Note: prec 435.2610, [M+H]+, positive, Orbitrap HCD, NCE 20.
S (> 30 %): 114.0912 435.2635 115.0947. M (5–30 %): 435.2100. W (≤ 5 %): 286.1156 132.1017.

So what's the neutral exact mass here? 434.2543
Chemical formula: C23H30N8O
Ion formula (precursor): C23H31N8O+
